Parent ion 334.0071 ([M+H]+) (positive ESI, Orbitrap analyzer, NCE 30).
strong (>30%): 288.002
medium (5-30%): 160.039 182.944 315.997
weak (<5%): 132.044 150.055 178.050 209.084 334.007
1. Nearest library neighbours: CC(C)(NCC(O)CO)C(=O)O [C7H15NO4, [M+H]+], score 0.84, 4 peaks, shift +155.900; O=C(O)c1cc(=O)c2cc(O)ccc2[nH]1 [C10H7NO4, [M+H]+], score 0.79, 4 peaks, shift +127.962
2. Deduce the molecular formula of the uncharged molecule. C15H12BrNO3
3. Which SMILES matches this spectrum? Nc1c(CC(=O)O)cccc1C(=O)c1ccc(Br)cc1
4. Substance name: Bromfenac
